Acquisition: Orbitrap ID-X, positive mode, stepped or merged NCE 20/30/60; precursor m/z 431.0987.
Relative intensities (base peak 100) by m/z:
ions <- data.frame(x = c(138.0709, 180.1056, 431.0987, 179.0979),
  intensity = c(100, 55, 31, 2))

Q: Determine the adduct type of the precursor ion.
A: [M+H]+
Q: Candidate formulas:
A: C22H20ClFN2O2S (-0.9 ppm), C10H14F4N10O3S (+1.6 ppm), C14H17F2N8O2PS (+3.1 ppm), C15H19FN6O4S2 (+4.9 ppm); 148 CHNOPSFCl formulas within 5 ppm
Q: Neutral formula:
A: C22H20ClFN2O2S
Q: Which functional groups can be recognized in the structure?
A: aniline nitrogen, sulfonamide, benzene ring, piperazine, aryl fluoride, aryl chloride
Q: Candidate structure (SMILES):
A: O=S(=O)(c1ccc(-c2ccc(Cl)cc2)cc1)N1CCN(c2ccccc2F)CC1
